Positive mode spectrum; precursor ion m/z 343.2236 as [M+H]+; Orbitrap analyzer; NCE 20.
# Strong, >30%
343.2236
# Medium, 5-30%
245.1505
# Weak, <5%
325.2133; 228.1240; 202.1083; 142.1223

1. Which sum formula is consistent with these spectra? C18H26N6O
2. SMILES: CCC(CC)C(=O)NCCNc1ccc(Nc2cccc(C)n2)nn1
